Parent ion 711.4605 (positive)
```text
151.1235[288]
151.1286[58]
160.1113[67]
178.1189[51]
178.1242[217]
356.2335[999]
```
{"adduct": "[2M+H]+", "formula": "C21H29N3O2", "name": "2-(3,5-diethyl-1-methyl-1H-pyrazol-4-yl)-1-[3-(hydroxymethyl)-3-phenylpyrrolidin-1-yl]ethan-1-one", "smiles": "C(C)c1c(CC(=O)N2CCC(CO)(c3ccccc3)C2)c(CC)nn1C", "instrument": "Bruker timsTOF Pro 2", "collision_energy": "60 eV", "ccs": "280.1"}
